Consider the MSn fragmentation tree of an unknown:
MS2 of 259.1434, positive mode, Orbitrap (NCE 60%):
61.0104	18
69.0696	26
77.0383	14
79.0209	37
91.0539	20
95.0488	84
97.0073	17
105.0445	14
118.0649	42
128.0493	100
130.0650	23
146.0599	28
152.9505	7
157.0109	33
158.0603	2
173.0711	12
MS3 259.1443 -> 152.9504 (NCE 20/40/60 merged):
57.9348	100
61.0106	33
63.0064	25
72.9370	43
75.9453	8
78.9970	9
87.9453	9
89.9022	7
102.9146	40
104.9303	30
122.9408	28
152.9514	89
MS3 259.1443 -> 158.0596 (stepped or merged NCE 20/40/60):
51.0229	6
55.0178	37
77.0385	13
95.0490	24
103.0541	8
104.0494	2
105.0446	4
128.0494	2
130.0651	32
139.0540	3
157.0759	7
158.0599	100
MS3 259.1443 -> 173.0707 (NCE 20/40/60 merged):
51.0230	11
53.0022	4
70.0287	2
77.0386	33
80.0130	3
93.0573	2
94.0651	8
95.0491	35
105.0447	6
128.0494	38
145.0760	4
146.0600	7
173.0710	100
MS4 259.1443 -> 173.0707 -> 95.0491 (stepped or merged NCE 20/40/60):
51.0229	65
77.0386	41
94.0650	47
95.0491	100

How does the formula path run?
C15H19N2O2+ -(C5H11NO)-> C10H8NO+
C15H19N2O2+ -(C5H10O)-> C10H9N2O+ -(C4H2N2)-> C6H7O+
Adduct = [M+H]+
Formula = C15H18N2O2
Smiles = C=C(C)CCNC(=O)C1CC(c2ccccc2)=NO1
